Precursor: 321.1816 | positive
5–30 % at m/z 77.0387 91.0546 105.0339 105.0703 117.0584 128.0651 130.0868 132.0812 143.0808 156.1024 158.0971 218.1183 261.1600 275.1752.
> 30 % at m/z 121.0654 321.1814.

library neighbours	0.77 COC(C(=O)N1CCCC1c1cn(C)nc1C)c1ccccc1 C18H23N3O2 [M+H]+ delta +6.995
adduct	[M+H]+
formula	C17H24N2O4
precursor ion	C17H25N2O4+
diagnostic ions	91.0546 = benzyl/tropylium; 77.0387 = phenyl
smiles	CCN(CC(=O)O)C1CC(NC(=O)C(OC)c2ccccc2)C1
instrument	Bruker timsTOF Pro 2
collision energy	stepped 20/40/60 eV
ccs	175.5
